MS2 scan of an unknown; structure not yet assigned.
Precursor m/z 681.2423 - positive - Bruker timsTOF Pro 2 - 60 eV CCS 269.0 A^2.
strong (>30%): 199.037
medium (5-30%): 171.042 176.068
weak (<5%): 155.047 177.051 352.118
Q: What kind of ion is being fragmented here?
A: [2M+Na]+
Q: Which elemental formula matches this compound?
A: C18H19NO5
Q: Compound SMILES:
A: CCc1oc(C(=O)NC(C(=O)O)c2ccc3c(c2)CCO3)cc1C
